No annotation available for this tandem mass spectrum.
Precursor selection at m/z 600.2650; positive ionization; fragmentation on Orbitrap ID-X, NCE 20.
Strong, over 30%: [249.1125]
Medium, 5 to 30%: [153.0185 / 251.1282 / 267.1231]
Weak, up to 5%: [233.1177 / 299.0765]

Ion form [M+NH4]+; neutral M computed as 600.2650 - 18.0338 = 582.2312.
Only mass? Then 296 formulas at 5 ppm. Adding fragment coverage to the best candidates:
C28H38O13 -0.1 ppm, 100%
C24H34F4N4O8 -0.2 ppm, 100%
C22H31FN10O8 +0.2 ppm, 100%
C26H40F2O10S +0.3 ppm, 100%
C31H41Cl2FO5 -0.6 ppm, 100%
Result: C28H38O13 (-0.1 ppm, RDBE 10). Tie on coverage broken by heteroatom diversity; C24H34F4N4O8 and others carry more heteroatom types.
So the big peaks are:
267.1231 C14H19O5+, loss of C14H23NO8
251.1282 C14H19O4+, loss of C14H23NO9
249.1125 C14H17O4+, loss of C14H25NO9
Fragment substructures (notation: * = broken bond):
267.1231 *OCC1C(CO)Cc2cc(OC)c(O)c(OC)c2C1*
251.1282 *CC1C(CO)Cc2cc(OC)c(O)c(OC)c2C1*
249.1125 *CC1C(CO)Cc2cc(OC)c(O)c(OC)c2C1*
Biosynthetic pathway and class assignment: Shikimates and Phenylpropanoids / Lignans
Pretty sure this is (-)-Lyoniresinol 9'-O-glucoside, C28H38O13, SMILES COc1cc(C2c3c(cc(OC)c(O)c3OC)CC(CO)C2COC2OC(CO)C(O)C(O)C2O)cc(OC)c1O.
